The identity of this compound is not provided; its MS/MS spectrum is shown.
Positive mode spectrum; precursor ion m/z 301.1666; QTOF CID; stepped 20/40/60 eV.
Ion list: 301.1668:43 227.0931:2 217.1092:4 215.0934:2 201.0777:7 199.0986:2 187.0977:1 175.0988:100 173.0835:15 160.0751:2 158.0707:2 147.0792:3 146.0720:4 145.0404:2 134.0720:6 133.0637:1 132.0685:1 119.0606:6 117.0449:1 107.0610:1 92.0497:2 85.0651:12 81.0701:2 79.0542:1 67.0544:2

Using [M+H]+, the arithmetic 301.1666 - 1.0073 gives 300.1593 Da for M.
Mass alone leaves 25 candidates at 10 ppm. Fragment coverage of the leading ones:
C13H21FN4O3 -1.5 ppm, 96%
C16H20N4O2 +2.3 ppm, 100%
C9H17FN10O +7.5 ppm, 98%
Candidate C16H20N4O2 preferred (+2.3 ppm, RDBE 9); candidates such as C9H17FN10O achieve the same coverage only with more heteroatom kinds.
Annotated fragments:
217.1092 C11H13N4O+, loss of C5H8O
201.0777 C10H9N4O+, loss of C6H12O
175.0988 C9H11N4+, loss of C7H10O2
173.0835 C9H9N4+, loss of C7H12O2
146.0720 C8H8N3+, loss of C8H13NO2
85.0651 C5H9O+, loss of C11H12N4O
Bond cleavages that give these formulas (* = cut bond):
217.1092 *CC(=O)Nc1ccc(-c2ncn(C)n2)cc1
201.0777 *C(=O)Nc1ccc(-c2ncn(C)n2)cc1
175.0988 *Nc1ccc(-c2ncn(C)n2)cc1
173.0835 *Nc1ccc(-c2ncn(C)n2)cc1
Verdict: N-[4-(1-methyl-1H-1,2,4-triazol-3-yl)phenyl]-2-(oxan-2-yl)acetamide, formula C16H20N4O2, SMILES Cn1cnc(-c2ccc(NC(=O)CC3CCCCO3)cc2)n1.
